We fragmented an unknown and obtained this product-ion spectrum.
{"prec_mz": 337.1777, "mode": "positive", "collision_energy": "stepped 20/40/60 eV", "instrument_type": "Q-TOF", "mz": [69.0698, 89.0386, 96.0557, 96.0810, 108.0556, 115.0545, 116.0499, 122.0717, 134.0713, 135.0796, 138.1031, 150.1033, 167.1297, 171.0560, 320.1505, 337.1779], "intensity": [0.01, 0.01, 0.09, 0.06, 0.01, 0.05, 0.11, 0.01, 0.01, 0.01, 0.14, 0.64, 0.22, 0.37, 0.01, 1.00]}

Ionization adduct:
[M+H]+
Theoretical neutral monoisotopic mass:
336.1699
Precursor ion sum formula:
C18H21N6O+
Fragmentation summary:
171.0560 C10H7N2O+; 167.1297 C8H15N4+; 150.1033 C8H12N3+
Label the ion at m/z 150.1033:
C8H12N3+
m/z 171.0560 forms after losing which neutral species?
C8H14N4
Molecular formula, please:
C18H20N6O
Ring/double-bond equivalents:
12
Functional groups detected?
amide, benzene ring, pyrazole
Tentative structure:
O=C(NCc1nnc2n1CCCCC2)c1cc(-c2ccccc2)[nH]n1
